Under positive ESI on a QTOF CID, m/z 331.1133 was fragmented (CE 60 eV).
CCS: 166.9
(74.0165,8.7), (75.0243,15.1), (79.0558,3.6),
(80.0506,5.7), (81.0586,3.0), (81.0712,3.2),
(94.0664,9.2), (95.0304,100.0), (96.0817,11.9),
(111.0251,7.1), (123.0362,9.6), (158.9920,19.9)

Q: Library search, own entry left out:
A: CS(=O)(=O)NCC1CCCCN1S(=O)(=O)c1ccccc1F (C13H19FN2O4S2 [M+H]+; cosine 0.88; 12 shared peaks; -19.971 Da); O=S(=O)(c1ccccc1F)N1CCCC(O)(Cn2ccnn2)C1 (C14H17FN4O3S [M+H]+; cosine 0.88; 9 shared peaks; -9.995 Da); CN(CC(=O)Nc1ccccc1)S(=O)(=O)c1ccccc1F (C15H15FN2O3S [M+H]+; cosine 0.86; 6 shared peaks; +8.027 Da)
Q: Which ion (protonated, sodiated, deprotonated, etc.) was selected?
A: [M+H]+
Q: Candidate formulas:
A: C14H19FN2O4S (+3.2 ppm), C14H20ClFN4S (-6.4 ppm), C13H22F3O2PS (+9.1 ppm); 77 CHNOPSFCl formulas within 10 ppm
Q: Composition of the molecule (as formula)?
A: C14H19FN2O4S
Q: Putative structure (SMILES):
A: CNC(=O)CC1(O)CCCN(S(=O)(=O)c2ccccc2F)C1
